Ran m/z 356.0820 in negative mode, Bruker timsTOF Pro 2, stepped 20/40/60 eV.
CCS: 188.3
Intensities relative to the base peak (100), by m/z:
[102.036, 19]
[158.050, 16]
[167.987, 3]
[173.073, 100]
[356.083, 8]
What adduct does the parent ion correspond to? [M-H]-. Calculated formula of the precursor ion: C18H15ClN3O3-. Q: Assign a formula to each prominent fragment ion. 173.073 C10H9N2O-; 102.036 C7H4N-. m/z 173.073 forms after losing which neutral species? C8H6ClNO2. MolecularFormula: C18H16ClN3O3. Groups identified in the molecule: amide; methoxy; benzene ring; aryl chloride. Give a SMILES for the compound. COc1ccc(NC(=O)Cc2nn(C)c(=O)c3ccccc23)cc1Cl.
